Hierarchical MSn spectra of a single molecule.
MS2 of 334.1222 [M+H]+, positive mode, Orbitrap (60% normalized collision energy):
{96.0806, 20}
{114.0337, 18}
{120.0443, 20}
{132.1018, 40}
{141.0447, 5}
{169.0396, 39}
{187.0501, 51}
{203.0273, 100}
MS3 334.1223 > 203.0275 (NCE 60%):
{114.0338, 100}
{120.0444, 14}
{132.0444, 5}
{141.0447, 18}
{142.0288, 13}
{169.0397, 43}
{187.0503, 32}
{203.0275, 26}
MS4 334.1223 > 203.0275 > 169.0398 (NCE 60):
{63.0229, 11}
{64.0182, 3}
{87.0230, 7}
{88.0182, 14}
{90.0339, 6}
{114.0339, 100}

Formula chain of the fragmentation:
C16H20N3O3S+ -(C6H13NO2)-> C10H7N2OS+ -(H2S)-> C10H5N2O+
1. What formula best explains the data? C16H19N3O3S
2. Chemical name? rac-[(3R,4R)-4-(hydroxymethyl)-1-[5-(phenylamino)-1,3-thiazole-4-carbonyl]pyrrolidin-3-yl]methanol
3. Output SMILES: O=C(c1ncsc1Nc1ccccc1)N1CC(CO)C(CO)C1
